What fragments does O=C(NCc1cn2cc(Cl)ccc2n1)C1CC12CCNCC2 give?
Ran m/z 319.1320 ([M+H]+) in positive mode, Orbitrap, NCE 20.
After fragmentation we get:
mz: [319.132, 182.048, 290.106, 165.021, 180.984, 138.091, 301.121, 194.048, 109.065, 250.064, 198.994]
intensity: [1.00, 0.64, 0.33, 0.23, 0.16, 0.15, 0.06, 0.06, 0.03, 0.03, 0.02]
